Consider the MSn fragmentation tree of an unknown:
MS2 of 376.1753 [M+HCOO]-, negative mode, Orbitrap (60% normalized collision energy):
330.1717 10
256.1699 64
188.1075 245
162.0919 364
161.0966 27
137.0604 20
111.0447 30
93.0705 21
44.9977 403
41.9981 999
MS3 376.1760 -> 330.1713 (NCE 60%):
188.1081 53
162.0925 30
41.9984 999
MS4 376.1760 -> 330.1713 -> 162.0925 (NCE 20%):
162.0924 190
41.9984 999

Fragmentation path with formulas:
C20H26NO6- -(CH2O2)-> C19H24NO4- -(C9H12O3)-> C10H12NO-
Give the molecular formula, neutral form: C19H25NO4. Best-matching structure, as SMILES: CC(C)c1ccccc1C(=O)NC1CCOC2(C1)CC(C(=O)O)C2. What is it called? 8-[2-(propan-2-yl)benzamido]-5-oxaspiro[3.5]nonane-2-carboxylic acid.
